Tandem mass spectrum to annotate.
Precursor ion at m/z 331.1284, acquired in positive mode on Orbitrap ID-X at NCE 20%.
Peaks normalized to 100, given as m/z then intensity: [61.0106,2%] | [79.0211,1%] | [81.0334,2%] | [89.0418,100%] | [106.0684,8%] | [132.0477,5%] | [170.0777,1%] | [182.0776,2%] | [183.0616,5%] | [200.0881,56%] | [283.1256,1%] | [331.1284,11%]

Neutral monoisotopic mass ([M+H]+): 331.1284 - 1.0073 = 330.1211 Da
Of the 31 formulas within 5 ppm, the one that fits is C15H20F2N2O2S (-0.7 ppm, RDBE 6).
Product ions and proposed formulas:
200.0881 C10H12F2NO+, loss of C5H9NOS
183.0616 C10H9F2O+, loss of C5H12N2OS
132.0477 C5H10NOS+, loss of C10H11F2NO
106.0684 C4H12NS+, loss of C11H9F2NO2
89.0418 C4H9S+, loss of C11H12F2N2O2
Which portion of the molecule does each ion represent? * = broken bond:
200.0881 *NC1CCOC1c1ccc(F)c(F)c1
183.0616 *C1CCOC1c1ccc(F)c(F)c1
132.0477 *C(=O)NC(C)CSC
106.0684 *NC(C)CSC
Result: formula C15H20F2N2O2S, SMILES CSCC(C)NC(=O)NC1CCOC1c1ccc(F)c(F)c1
